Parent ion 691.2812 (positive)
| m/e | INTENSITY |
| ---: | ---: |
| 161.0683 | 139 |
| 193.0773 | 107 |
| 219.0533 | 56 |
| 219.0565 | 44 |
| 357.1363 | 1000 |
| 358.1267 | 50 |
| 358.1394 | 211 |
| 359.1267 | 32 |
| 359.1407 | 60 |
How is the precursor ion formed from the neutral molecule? [2M+Na]+
Neutral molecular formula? C16H22N4O2S
Assign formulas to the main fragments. 219.0565 C9H12N2NaOS+; 193.0773 C8H14N2NaS+; 161.0683 C7H10N2NaO+
Compound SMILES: COc1ncccc1CNC(=O)NCc1csc(C(C)(C)C)n1
Instrument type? Bruker timsTOF Pro 2
Which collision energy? 60 eV
Collision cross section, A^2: 256.6
